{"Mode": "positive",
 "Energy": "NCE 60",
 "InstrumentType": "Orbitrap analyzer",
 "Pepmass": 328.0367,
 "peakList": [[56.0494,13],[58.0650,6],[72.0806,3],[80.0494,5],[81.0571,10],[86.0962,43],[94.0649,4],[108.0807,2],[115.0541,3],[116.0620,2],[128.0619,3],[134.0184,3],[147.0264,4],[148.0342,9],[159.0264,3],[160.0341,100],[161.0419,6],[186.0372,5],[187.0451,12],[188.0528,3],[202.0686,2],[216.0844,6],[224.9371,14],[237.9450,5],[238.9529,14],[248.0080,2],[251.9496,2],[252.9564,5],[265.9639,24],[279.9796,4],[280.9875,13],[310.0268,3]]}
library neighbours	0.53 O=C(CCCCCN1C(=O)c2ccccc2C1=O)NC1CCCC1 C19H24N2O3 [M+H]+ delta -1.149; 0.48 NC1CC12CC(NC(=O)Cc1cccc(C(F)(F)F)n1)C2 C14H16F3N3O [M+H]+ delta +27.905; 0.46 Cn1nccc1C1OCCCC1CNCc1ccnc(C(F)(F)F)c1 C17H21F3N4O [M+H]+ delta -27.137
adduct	[M+H]+
neutral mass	327.0292
formula	C14H18BrNOS
fragments	265.9639 C11H9BrNS+; 238.9529 C10H8BrS+; 224.9371 C9H6BrS+; 160.0341 C10H8S+; 86.0962 C5H12N+
smiles	CCN(CC)CC(O)c1cc2cc(Br)ccc2s1
